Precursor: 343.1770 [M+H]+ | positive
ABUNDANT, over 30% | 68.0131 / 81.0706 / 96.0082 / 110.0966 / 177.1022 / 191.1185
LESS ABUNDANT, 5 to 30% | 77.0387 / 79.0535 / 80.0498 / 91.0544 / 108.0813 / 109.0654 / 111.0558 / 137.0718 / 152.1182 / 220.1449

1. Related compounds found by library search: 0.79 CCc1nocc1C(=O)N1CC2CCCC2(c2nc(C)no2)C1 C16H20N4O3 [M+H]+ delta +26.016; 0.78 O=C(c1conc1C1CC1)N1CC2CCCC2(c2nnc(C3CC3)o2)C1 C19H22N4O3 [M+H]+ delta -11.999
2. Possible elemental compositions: C9H24FN8O3P (+1.2 ppm), C18H22N4O3 (+1.6 ppm), C16H24F2N4S (+2.2 ppm), C13H23ClN8O (+4.1 ppm), C15H32Cl2N2S (+9.9 ppm); 49 CHNOPSFCl formulas within 10 ppm
3. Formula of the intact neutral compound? C18H22N4O3
4. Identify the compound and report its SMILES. CCc1nocc1C(=O)N1CC2CCCC2(c2nnc(C3CC3)o2)C1
5. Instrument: Bruker timsTOF Pro 2
6. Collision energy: 60 eV
7. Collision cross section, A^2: 181.9
